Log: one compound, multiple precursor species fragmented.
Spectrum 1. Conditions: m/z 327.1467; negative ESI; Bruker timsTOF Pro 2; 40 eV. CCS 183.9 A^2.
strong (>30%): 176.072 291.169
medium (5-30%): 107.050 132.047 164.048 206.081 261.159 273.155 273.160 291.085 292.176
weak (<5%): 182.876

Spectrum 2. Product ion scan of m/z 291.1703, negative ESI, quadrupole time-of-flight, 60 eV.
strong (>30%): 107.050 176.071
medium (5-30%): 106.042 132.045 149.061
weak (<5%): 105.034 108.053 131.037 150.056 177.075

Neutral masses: 292.1773 from 327.1467 as [M+Cl]-, 292.1776 from 291.1703 as [M-H]-.
Question: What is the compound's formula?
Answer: C16H24N2O3
Question: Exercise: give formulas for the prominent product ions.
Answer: from the [M-H]- precursor, 176.071 C10H10NO2-; 149.061 C9H9O2-; 132.045 C8H6NO-; 107.050 C7H7O-; 106.042 C7H6O-
Question: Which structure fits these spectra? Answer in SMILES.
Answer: Cc1cccc(C(=O)NC(CO)CN2CCCCC2)c1O
